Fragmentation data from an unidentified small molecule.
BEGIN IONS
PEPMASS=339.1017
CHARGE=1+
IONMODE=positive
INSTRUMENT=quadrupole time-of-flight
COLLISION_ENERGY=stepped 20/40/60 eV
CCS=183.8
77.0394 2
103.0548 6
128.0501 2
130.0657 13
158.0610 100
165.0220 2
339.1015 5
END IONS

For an [M+H]+ ion, the uncharged species has mass 339.1017 - 1.0073 = 338.0944 Da.
Taking C18H15ClN4O from the 95 candidates at 10 ppm (+2.9 ppm error, RDBE 13).
Formulas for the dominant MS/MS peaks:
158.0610 C10H8NO+, loss of C8H8ClN3
130.0657 C9H8N+, loss of C9H8ClN3O; indolylmethyl (quinolinium)
The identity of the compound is Cn1cc(C(=O)NCc2cn3cc(Cl)ccc3n2)c2ccccc21, formula C18H15ClN4O.
